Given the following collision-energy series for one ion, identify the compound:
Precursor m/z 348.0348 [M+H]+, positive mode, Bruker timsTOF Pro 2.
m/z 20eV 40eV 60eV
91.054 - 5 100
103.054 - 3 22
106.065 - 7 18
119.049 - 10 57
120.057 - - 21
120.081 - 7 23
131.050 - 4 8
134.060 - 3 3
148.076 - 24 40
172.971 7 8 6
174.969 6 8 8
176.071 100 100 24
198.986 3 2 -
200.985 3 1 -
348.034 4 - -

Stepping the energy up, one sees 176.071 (C10H10NO2+) lose its lead to 91.054 (C7H7+).
What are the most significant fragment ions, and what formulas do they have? 176.071 C10H10NO2+; 148.076 C9H10NO+; 120.081 C8H10N+; 119.049 C8H7O+; 106.065 C7H8N+; 103.054 C8H7+; 91.054 C7H7+
Candidate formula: C15H14BrN3O2
Name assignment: 6-{1-[(5-bromopyridin-2-yl)amino]ethyl}-3,4-dihydro-2H-1,4-benzoxazin-3-one
Molecular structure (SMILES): N(c1ccc(Br)cn1)C(C)c1ccc2c(c1)NC(=O)CO2
